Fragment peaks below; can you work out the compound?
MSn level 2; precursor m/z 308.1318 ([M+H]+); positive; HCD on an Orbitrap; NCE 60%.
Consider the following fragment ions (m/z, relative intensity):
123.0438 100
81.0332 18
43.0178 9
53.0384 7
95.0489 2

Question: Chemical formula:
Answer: C16H21NO3S
Question: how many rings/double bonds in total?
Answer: 7
Question: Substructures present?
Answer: amide; alcohol; furan; thiophene
Question: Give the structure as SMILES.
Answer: N(CCC(CCO)c1cccs1)C(=O)c1cc(C)oc1C
